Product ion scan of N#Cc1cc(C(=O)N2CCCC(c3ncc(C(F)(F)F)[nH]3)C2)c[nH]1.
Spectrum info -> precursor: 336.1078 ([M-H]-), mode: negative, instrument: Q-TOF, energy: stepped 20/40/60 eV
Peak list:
TALL (>30%)	336.109	316.103	296.096	218.092
SHORT (<5%)	240.046	198.085	178.079	148.025	142.035	116.025
